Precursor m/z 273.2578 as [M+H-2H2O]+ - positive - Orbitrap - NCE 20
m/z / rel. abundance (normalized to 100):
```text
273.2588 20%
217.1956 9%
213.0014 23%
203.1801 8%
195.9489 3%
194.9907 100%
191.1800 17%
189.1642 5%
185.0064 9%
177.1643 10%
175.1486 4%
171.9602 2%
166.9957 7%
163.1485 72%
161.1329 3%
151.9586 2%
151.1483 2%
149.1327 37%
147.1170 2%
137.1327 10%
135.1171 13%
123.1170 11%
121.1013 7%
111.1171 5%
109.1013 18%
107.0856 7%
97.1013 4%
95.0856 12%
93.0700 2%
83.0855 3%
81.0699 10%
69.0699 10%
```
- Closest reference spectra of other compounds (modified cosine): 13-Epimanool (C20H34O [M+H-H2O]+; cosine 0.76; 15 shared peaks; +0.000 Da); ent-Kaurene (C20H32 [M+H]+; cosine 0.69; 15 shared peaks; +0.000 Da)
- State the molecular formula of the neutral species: C20H36O2
- Name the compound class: Diterpenoids
- Metabolite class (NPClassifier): Terpenoids > Diterpenoids
- Assigned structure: C=CC(C)(O)CCC1C(C)(O)CCC2C(C)(C)CCCC21C
- Which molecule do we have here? Sclareol
- Producer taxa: Salvia sclarea, Cistus creticus, Jungermannia infusca, Vitex agnus-castus, among others
